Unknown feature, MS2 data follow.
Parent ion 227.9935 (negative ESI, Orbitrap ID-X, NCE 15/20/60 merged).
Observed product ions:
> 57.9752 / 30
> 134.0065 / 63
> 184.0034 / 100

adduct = [M-H]-
formula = C9H5F2NO2S
smiles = O=C(O)C(F)(F)c1nc2ccccc2s1
